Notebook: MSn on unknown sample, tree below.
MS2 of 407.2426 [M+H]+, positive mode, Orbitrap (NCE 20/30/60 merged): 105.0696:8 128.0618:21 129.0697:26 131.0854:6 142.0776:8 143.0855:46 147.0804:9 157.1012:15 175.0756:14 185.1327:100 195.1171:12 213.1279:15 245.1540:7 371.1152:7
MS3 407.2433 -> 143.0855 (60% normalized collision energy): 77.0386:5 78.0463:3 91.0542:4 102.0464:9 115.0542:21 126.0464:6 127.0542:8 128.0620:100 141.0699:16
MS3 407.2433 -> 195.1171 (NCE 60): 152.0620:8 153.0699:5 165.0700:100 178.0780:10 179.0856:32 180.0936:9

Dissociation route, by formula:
C23H35O6+ -(C12H24O6)-> C11H11+
C23H35O6+ -(C8H20O6)-> C15H15+
Give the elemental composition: C23H34O6
Class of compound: Lipids and lipid-like molecules > Prenol lipids > Terpene lactones
Which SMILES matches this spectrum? C=C1C(=O)OC2CC(C)=C(C(C)CCCOC(C)=O)C(OC(=O)CC(C)CC)C12
